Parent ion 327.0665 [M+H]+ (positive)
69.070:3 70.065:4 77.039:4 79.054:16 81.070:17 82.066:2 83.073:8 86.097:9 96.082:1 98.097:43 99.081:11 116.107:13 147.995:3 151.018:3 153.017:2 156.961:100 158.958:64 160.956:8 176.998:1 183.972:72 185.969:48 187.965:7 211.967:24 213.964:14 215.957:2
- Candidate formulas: C15H16Cl2N2O2 (+1.0 ppm), C9H8F2N10S (-9.2 ppm), C10H12F2N2O8 (+9.4 ppm); 104 CHNOPSFCl formulas within 10 ppm
- Formula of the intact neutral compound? C15H16Cl2N2O2
- Main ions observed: 211.967 C9H4Cl2NO+; 183.972 C8H4Cl2N+; 98.097 C6H12N+
- Groups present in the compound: amide; benzene ring; indole; aryl chloride
- Proposed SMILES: O1CCC(NC(=O)c2[nH]c3ccc(Cl)cc3c2Cl)C1(C)C
- Name: 3,5-dichloro-N-(2,2-dimethyloxolan-3-yl)-1H-indole-2-carboxamide
- Which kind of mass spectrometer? Bruker timsTOF Pro 2
- Which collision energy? 60 eV
- Collision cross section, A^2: 173.6
